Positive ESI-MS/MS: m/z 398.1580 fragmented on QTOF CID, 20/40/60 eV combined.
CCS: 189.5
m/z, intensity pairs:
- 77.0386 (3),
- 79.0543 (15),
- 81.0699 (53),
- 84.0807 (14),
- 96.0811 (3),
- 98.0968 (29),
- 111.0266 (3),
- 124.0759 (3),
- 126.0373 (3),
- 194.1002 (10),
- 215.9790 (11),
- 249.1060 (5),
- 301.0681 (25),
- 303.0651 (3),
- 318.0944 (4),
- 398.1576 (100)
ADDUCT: [M+H]+
FORMULA: C18H27N3O3S2
GROUPS: sulfonamide, urea, piperidine, pyrrolidine, thiophene
SMILES: N(CCc1ccc(S(=O)(=O)N2CCCCC2)s1)C(=O)N1CC2CC1(C)C2
